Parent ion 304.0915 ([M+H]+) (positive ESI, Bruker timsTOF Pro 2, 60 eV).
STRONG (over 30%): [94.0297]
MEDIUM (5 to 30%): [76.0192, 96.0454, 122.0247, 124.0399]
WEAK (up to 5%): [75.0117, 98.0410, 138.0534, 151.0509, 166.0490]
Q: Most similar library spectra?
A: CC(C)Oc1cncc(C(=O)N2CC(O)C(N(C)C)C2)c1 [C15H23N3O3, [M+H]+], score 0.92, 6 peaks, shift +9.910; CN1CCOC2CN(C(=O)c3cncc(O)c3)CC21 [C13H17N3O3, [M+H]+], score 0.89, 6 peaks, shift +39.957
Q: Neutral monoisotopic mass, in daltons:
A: 303.0831
Q: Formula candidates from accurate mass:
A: C10H17F3NO4P (-1.7 ppm), C12H12F3N3O3 (+3.8 ppm), C18H13N3S (+4.0 ppm); 49 CHNOPSFCl formulas within 10 ppm
Q: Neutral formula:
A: C12H12F3N3O3
Q: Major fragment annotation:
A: 124.0399 C6H6NO2+
Q: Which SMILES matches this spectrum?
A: NC(=O)C1CN(C(=O)c2cncc(O)c2)CC1C(F)(F)F
